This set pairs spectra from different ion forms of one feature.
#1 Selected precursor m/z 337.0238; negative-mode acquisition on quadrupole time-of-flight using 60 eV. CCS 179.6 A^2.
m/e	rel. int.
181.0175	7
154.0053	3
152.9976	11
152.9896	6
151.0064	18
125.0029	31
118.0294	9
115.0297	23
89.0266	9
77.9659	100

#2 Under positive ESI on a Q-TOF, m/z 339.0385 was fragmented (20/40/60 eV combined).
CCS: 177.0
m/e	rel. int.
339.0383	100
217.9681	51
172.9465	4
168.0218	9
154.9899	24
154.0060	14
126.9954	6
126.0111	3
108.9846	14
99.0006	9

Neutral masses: 338.0311 from 337.0238 as [M-H]-; 338.0312 from 339.0385 as [M+H]+.
Formula: C12H13ClF2N2O3S
Fragments: from the [M+H]+ precursor, 217.9681 C7H5ClNO3S+; 154.0060 C7H5ClNO+
Name: 2-chloro-4-[3-(2,2-difluoroethyl)azetidine-1-carbonyl]benzene-1-sulfonamide
Smiles: NS(=O)(=O)c1ccc(C(=O)N2CC(CC(F)F)C2)cc1Cl
